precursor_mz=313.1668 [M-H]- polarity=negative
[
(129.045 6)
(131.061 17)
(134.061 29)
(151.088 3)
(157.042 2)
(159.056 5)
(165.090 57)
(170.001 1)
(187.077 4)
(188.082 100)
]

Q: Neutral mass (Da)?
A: 314.1743
Q: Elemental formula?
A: C17H22N4O2
Q: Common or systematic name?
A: 4-({[5-(cyclopentylmethyl)-1,3,4-oxadiazol-2-yl]amino}methyl)-N-methylbenzamide
Q: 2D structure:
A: CNC(=O)c1ccc(CNc2nnc(CC3CCCC3)o2)cc1
Q: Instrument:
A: Bruker timsTOF Pro 2
Q: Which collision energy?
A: 40 eV
Q: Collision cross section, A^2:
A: 191.2
